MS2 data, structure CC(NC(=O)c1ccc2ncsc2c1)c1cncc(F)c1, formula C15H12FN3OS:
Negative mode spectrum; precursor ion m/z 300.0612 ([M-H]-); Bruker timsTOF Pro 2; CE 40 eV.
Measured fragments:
>30%: 96.025	134.007	150.024. 5-30%: 165.047	285.039. <5%: 76.019	106.996.
